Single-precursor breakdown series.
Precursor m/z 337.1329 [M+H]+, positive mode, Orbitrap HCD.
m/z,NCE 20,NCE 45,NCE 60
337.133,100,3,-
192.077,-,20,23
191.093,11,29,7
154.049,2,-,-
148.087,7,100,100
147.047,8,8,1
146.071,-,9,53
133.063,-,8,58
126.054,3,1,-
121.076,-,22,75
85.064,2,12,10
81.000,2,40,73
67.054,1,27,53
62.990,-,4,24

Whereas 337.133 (C15H21N4O3S+) is the most intense fragment under gentle conditions, 148.087 (C8H10N3+) prevails under harsh ones.
{"fragments": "191.093 C9H11N4O+; 148.087 C8H10N3+; 146.071 C8H8N3+; 133.063 C7H7N3+; 81.000 CH5O2S+; 67.054 C5H7+; 62.990 CH3OS+", "formula": "C15H20N4O3S", "smiles": "Cc1cc(C(=O)NC(C)C2(S(C)(=O)=O)CC2)n2nc(C)cc2n1"}
